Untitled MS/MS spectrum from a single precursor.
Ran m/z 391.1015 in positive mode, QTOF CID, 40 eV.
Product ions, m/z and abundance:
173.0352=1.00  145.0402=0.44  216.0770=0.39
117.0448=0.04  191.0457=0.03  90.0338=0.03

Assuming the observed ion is [M+H]+, M is 391.1015 - 1.0073 = 390.0942 Da.
formula_candidates=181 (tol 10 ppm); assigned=C18H13F3N4O3; error=+0.6 ppm; rdbe=13
Explained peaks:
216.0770 C11H10N3O2+, loss of C7H4F3NO
145.0402 C8H5N2O+, loss of C10H9F3N2O2
117.0448 C7H5N2+, loss of C11H9F3N2O3
Portions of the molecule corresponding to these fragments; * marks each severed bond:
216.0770 *CN(C)C(=O)c1n[nH]c(=O)c2ccccc12
145.0402 *c1n[nH]c(=O)c2ccccc12
Answer: C18H13F3N4O3, CN(CC(=O)Nc1ccc(F)c(F)c1F)C(=O)c1n[nH]c(=O)c2ccccc12
